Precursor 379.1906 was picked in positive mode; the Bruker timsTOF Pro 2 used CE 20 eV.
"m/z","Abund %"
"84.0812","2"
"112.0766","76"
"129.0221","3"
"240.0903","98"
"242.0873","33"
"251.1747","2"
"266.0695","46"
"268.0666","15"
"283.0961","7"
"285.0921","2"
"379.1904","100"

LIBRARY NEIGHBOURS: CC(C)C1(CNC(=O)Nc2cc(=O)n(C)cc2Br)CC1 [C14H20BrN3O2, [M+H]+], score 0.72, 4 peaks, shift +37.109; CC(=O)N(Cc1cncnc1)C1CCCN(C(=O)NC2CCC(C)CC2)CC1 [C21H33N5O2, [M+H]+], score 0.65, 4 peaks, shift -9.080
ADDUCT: [M+H]+
CANDIDATE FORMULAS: C19H29F3O2S (-1.9 ppm), C18H32Cl2N2O2 (-2.0 ppm), C19H27ClN4O2 (+2.8 ppm), C13H27F4N4O2P (+6.7 ppm), C9H22F4N10O2 (-8.0 ppm); 77 CHNOPSFCl formulas within 10 ppm
FORMULA: C19H27ClN4O2
PRECURSOR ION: C19H28ClN4O2+
GROUPS: amide; urea; pyridine; piperidine; aryl chloride
SMILES: CC1CCC(NC(=O)N2CCC(C(=O)Nc3ccc(Cl)cn3)CC2)CC1
